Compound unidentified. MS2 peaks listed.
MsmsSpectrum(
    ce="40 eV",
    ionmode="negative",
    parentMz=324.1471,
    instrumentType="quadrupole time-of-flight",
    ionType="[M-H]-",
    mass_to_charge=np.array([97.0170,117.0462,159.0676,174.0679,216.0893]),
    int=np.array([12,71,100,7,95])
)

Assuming [M-H]-, subtracting the adduct gives 324.1471 + 1.0073 = 325.1544 Da for the neutral.
Candidates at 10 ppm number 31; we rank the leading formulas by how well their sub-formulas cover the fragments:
C17H19N5O2 +1.5 ppm, 100%
C14H20FN5O3 -2.0 ppm, 100%
C15H24N3O3P -3.5 ppm, 100%
Coverage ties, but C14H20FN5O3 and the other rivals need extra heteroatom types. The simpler C17H19N5O2 is right (+1.5 ppm; RDBE 11).
Top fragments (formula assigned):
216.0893 C10H10N5O-, loss of C7H8O
159.0676 C8H7N4-, loss of C9H11NO2
117.0462 C7H5N2-, loss of C10H13N3O2
Fragmentation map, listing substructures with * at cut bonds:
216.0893 *NCC(=O)Nc1ccc(-n2cncn2)cc1
159.0676 *Nc1ccc(-n2cncn2)cc1
Conclusion: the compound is O=C(CC1C=CCC1)NCC(=O)Nc1ccc(-n2cncn2)cc1, formula C17H19N5O2.
